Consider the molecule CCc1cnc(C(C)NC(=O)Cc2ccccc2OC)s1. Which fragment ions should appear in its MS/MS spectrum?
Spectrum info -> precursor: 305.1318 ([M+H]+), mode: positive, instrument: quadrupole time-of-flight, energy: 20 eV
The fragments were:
121.065|12%[C8H9O+]  138.038|5%[C7H8NS+]  140.054|100%[C7H10NS+]  157.080|11%[C7H13N2S+]  305.132|13%[C16H21N2O2S+]
Ion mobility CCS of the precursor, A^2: 170.1
